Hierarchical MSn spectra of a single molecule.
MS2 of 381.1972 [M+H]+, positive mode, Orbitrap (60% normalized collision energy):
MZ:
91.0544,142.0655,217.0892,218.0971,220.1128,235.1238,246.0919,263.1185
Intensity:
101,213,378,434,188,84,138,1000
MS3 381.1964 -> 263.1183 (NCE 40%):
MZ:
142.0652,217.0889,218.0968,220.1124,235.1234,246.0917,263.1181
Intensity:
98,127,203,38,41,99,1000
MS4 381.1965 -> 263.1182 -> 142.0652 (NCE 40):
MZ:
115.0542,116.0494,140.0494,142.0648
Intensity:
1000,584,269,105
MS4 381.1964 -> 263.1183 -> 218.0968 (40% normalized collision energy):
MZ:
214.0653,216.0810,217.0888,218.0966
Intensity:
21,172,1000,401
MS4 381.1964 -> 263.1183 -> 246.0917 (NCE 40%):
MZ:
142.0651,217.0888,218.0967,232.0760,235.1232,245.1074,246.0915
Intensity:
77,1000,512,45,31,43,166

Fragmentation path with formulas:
C26H25N2O+ -(C9H10)-> C17H15N2O+ -(C7H7NO)-> C10H8N+
C26H25N2O+ -(C9H10)-> C17H15N2O+ -(CH3NO)-> C16H12N+
C26H25N2O+ -(C9H10)-> C17H15N2O+ -(H3N)-> C17H12NO+
Q: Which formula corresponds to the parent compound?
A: C26H24N2O
Q: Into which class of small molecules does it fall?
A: Organoheterocyclic compounds > Quinolines and derivatives > Phenylquinolines
Q: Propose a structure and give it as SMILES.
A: CCC(NC(=O)c1c(C)c(-c2ccccc2)nc2ccccc12)c1ccccc1
